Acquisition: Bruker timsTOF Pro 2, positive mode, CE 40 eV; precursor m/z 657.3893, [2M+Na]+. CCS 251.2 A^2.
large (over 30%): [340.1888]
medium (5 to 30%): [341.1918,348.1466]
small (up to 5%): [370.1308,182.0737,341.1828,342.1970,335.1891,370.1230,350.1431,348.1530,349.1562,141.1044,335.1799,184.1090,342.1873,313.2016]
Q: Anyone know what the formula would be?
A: C19H27NO3
Q: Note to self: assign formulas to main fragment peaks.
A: 340.1888 C19H27NNaO3+; 182.0737 C13H10O+
Q: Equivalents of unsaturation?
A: 7
Q: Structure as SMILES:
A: c1(C)cccc(C2(CNC(=O)C3(O)CCOCC3)CCCC2)c1
